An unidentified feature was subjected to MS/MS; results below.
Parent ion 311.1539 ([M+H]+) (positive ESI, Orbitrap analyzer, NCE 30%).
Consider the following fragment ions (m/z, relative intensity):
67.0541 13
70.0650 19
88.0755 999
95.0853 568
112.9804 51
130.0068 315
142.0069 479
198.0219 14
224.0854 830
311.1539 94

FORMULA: C14H22N4O2S
SMILES: O=C(NCC1(N2CCOCC2)CCCCC1)c1cnsn1
